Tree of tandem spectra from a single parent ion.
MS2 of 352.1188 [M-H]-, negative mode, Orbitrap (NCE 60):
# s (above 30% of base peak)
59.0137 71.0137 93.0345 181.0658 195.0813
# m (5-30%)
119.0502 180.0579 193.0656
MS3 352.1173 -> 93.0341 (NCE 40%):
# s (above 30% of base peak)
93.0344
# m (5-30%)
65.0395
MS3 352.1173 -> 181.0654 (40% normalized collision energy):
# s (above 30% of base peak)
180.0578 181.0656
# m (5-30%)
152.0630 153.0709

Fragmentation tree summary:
C20H18NO5- -(C14H13NO4)-> C6H5O-
C20H18NO5- -(C7H9NO4)-> C13H9O-
1. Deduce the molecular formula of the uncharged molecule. C20H19NO5
2. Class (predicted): 1-benzopyrans
3. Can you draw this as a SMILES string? NC(CC1c2ccccc2Oc2ccccc21)(C(=O)O)C1CC1C(=O)O
